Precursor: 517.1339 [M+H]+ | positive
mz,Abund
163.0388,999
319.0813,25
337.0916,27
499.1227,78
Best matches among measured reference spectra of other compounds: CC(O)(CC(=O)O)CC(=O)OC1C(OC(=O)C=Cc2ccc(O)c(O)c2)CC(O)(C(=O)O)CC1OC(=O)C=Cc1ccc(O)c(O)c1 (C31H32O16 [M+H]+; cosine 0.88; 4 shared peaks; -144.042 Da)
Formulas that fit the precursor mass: C25H24O12 (-0.3 ppm), C14H17F5N10O6 (+2.6 ppm), C24H27F3O5S2 (+2.8 ppm), C22H25ClN8OS2 (-2.9 ppm), C19H25F4N2O8P (-3.6 ppm); 289 CHNOPSFCl formulas within 5 ppm
What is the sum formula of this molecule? C25H24O12
Classification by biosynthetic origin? Shikimates and Phenylpropanoids / Phenylpropanoids (C6-C3)
Annotated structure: O=C(C=Cc1ccc(O)c(O)c1)OC1C(O)CC(OC(=O)C=Cc2ccc(O)c(O)c2)(C(=O)O)CC1O
Name: 1,4-Dicaffeoylquinic acid
Which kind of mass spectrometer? Orbitrap ID-X
Which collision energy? 15% (normalized)
